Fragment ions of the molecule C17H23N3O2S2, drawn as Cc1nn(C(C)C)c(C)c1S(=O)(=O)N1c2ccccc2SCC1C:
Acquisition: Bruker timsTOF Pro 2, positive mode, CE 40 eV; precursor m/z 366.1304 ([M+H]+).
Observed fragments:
 Product m/z    abundance   Annotation
    138.1155          100     C8H14N2+
    165.0611           79     C9H11NS+
    161.0387           75
    150.0377           63      C8H8NS+
    203.0850           23  C8H15N2O2S+
     96.0682           19      C5H8N2+
    164.0531           19     C9H10NS+
     97.0758           18      C5H9N2+
    143.0278           12    C5H7N2OS+
    123.0918           11     C7H11N2+
    149.0298           11      C8H7NS+
    131.0729            9       C9H9N+
    118.0652            8       C8H8N+
    159.0224            7   C5H7N2O2S+
    167.0566            5
     95.0603            5      C5H7N2+
CCS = 177.7
